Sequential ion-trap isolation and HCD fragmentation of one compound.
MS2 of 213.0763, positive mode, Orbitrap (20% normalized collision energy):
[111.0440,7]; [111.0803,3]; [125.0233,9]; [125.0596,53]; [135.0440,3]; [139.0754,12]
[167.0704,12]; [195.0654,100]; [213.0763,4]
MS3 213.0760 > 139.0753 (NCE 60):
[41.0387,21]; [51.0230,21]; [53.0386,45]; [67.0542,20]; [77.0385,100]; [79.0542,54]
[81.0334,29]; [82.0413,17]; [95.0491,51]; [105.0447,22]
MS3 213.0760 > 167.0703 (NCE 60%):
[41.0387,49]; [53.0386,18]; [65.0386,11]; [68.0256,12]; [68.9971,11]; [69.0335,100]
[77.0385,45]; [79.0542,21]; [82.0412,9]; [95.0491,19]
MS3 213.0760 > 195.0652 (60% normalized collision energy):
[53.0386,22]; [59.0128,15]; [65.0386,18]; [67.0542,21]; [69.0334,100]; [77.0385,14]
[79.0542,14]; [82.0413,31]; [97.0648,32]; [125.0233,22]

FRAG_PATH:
C10H13O5+ -(C2H2O3)-> C8H11O2+
C10H13O5+ -(CH2O2)-> C9H11O3+
C10H13O5+ -(H2O)-> C10H11O4+
1. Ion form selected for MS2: [M+H]+
2. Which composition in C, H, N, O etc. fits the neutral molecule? C10H12O5
3. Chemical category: Pyranones and derivatives
4. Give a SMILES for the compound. COc1cc(C(C)CC(=O)O)oc(=O)c1
